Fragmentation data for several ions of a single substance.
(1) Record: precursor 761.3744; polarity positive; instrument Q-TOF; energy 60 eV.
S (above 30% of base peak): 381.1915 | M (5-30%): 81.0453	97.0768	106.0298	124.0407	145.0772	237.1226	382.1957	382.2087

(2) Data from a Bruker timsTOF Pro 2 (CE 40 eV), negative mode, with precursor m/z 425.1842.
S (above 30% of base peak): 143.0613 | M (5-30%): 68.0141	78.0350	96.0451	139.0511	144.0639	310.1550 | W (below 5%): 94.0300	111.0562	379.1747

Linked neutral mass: 380.1836 from 761.3744 as [2M+H]+, 380.1860 from 425.1842 as [M+HCOO]-
- Anyone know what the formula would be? C21H24N4O3
- Major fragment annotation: from the [2M+H]+ precursor, 381.1915 C21H25N4O3+; 237.1226 C12H17N2O3+; 145.0772 C9H9N2+; 124.0407 C6H6NO2+; 81.0453 C4H5N2+
- Putative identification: rac-N-[(1R,2R)-2-hydroxy-4-[(2-phenyl-1H-imidazol-1-yl)methyl]cyclopentyl]-3-(1,2-oxazol-3-yl)propanamide
- 2D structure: O=C(CCc1ccon1)NC1CC(Cn2ccnc2-c2ccccc2)CC1O
